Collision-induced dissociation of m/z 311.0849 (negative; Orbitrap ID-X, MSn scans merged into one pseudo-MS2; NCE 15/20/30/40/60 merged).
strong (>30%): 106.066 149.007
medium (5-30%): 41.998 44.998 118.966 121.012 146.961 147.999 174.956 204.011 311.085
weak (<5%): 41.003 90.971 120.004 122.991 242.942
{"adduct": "[M-H]-", "candidate_formulas": "C12H17ClN6S (-0.7 ppm), C8H15F2N6O3P (+3.3 ppm), C17H16N2O2S (-3.4 ppm), C14H18Cl2N4 (+4.2 ppm); 29 CHNOPSFCl formulas within 5 ppm", "formula": "C17H16N2O2S", "precursor_ion": "C17H15N2O2S-", "fragments": "149.007 C8H5OS-, 147.999 C8H4OS-, 121.012 C7H5S-, 106.066 C7H8N-, 41.998 CNO-", "diagnostic_ions": "41.998 = cyanate", "rdbe": "11", "groups": "urea; benzene ring; furan; thiophene", "smiles": "Cc1ccccc1NC(=O)NCc1cc(-c2ccoc2)cs1"}
